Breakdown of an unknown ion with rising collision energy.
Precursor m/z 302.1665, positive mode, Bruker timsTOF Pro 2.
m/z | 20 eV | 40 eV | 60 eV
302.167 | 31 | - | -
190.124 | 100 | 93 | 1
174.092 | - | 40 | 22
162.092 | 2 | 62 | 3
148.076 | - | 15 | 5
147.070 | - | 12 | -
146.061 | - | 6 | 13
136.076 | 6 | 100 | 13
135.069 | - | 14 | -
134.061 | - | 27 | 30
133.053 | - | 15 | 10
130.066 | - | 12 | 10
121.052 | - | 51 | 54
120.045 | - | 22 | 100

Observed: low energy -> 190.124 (C12H16NO+) base peak; high energy -> 120.045 (C7H6NO+) base peak.
adduct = [M+H]+
fragments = 190.124 C12H16NO+, 174.092 C11H12NO+, 162.092 C10H12NO+, 148.076 C9H10NO+, 147.070 C9H9NO+, 146.061 C9H8NO+, 136.076 C8H10NO+, 135.069 C8H9NO+
formula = C17H20FN3O
smiles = COc1ccccc1N1CCC(Nc2ncccc2F)CC1
name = 3-fluoro-N-[1-(2-methoxyphenyl)piperidin-4-yl]pyridin-2-amine
